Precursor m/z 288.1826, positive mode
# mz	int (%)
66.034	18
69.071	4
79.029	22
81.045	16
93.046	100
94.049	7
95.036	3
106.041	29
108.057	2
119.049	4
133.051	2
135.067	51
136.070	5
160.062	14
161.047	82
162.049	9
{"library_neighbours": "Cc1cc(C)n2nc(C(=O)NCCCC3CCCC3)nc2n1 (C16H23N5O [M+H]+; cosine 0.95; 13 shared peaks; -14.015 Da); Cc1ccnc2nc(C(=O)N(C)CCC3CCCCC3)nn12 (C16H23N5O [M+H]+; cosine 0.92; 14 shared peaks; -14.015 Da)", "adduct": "[M+H]+", "formula": "C15H21N5O", "smiles": "n1ccc(C)n2nc(C(=O)NCCCC3CCCC3)nc12", "instrument": "Bruker timsTOF Pro 2", "collision_energy": "60 eV", "ccs": "178.3"}
